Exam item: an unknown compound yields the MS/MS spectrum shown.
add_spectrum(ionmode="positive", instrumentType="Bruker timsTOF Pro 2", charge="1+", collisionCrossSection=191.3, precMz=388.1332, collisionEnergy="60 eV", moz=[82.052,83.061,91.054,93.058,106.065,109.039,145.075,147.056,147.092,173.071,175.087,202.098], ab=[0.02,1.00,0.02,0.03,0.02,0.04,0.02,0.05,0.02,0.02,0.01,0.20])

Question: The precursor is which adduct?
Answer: [M+H]+
Question: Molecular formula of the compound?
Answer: C19H21N3O4S
Question: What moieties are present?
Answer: methoxy; sulfonamide; benzene ring; pyrazole
Question: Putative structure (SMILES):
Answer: COc1ccc(S(=O)(=O)Nc2c(C)n(C)n(-c3ccccc3)c2=O)cc1C
Question: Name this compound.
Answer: N-(1,5-dimethyl-3-oxo-2-phenyl-2,3-dihydro-1H-pyrazol-4-yl)-4-methoxy-3-methylbenzene-1-sulfonamide
